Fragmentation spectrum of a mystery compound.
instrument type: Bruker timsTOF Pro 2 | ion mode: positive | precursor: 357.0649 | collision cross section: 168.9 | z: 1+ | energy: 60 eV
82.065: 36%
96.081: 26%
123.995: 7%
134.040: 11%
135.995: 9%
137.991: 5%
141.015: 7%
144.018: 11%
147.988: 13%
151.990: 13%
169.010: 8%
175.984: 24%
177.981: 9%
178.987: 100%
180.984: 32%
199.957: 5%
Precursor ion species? [M+H]+
Assigned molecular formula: C13H16ClF3N2O2S
What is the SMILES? CC1CC(N)CCN1S(=O)(=O)c1c(Cl)cccc1C(F)(F)F
